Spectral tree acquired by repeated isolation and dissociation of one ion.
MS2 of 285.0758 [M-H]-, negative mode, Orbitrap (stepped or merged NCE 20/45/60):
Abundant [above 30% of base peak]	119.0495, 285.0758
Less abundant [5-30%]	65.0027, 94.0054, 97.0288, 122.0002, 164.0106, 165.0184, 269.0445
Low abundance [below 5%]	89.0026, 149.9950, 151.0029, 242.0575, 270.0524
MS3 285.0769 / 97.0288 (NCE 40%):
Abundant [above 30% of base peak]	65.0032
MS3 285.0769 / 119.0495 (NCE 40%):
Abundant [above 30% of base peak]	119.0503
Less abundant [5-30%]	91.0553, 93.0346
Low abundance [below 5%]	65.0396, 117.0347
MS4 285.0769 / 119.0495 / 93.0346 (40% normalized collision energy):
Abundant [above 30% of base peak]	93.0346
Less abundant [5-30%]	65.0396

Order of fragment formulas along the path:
C16H13O5-, minus C11H8O3 gives C5H5O2-
C16H13O5-, minus C8H6O4 gives C8H7O-, minus C2H2 gives C6H5O-
Q: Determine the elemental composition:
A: C16H14O5
Q: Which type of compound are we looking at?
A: Phenylpropanoids and polyketides > Linear 1,3-diarylpropanoids
Q: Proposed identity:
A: Helichrysetin
Q: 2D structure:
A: COc1cc(O)cc(O)c1C(=O)C=Cc1ccc(O)cc1
Q: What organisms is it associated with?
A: Alpinia roxburghii, Alpinia blepharocalyx, Alpinia katsumadae and others
